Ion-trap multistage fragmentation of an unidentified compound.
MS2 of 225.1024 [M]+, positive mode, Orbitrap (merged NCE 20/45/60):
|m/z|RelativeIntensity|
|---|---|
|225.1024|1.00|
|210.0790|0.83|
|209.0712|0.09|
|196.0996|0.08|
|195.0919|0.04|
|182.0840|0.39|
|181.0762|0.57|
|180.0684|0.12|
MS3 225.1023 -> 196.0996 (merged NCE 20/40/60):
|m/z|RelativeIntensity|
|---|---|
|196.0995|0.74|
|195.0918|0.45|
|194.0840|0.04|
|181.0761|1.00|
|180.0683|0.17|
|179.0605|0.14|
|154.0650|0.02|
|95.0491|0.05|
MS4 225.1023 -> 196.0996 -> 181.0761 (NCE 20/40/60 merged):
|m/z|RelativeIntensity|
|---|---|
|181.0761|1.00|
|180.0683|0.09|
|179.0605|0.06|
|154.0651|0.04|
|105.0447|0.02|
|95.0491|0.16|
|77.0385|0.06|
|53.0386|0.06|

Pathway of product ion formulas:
C14H13N2O+ -(CHO)-> C13H12N2+ -(CH3)-> C12H9N2+
Formula: C14H13N2O+
Smiles: COc1cccc2c1nc1ccccc1[n+]2C
Name: 1-methoxy-5-methylphenazin-5-ium
